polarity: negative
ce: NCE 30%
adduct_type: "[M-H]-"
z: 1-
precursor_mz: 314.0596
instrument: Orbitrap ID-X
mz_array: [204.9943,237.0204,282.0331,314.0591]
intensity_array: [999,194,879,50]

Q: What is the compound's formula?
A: C15H13N3O3S
Q: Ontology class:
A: Organoheterocyclic compounds / Benzimidazoles
Q: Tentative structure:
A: COC(=O)Nc1nc2ccc([S+]([O-])c3ccccc3)cc2[nH]1
